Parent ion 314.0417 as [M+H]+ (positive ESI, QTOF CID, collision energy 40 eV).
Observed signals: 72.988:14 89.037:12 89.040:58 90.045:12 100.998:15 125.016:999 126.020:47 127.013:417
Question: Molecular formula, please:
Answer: C14H13ClFNO2S
Question: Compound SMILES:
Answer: CN(Cc1ccccc1Cl)S(=O)(=O)c1cccc(F)c1
